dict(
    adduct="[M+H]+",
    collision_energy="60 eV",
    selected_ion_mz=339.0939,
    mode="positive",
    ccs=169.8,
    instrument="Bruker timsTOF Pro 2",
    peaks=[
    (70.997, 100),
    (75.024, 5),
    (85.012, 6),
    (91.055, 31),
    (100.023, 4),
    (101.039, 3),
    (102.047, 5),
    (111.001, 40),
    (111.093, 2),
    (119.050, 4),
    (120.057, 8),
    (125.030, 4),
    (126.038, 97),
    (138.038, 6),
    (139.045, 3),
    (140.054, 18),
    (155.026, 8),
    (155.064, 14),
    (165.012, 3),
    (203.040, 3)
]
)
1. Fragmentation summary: 155.064 C7H11N2S+, 155.026 C8H8ClO+, 140.054 C7H10NS+, 138.038 C7H8NS+, 126.038 C6H8NS+, 102.047 C8H6+, 91.055 C7H7+, 75.024 C6H3+
2. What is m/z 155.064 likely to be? C7H11N2S+
3. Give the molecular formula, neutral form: C16H19ClN2O2S
4. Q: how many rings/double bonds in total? 8
5. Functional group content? amide; benzene ring; thiazole; aryl chloride
6. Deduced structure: CCc1nc(CN(C)C(=O)C(C)Oc2cccc(Cl)c2)cs1
